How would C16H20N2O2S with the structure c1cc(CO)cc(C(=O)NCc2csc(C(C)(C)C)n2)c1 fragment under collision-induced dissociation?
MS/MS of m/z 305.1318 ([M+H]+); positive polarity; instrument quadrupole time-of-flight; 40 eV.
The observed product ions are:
(70.996 : 4) (89.039 : 46) (98.007 : 35) (107.050 : 18) (112.022 : 4) (135.045 : 100) (154.069 : 29)
Collision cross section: 176.9
